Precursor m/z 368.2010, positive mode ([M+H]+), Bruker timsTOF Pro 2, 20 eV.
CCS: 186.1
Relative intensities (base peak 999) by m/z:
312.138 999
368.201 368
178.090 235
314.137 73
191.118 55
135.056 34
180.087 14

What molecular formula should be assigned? C18H29N3O3S. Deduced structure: CN(C(=O)c1cc(C2CC2)n(C(C)(C)C)n1)C1CCCC1S(C)(=O)=O.
